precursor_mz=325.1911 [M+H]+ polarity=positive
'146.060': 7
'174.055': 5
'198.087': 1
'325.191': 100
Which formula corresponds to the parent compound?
C20H24N2O2
Q: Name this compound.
1-[4-(oxan-4-yl)piperidine-1-carbonyl]isoquinoline
Proposed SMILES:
O=C(c1nccc2ccccc12)N1CCC(C2CCOCC2)CC1
MS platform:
Orbitrap ID-X
CE:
20% (normalized)
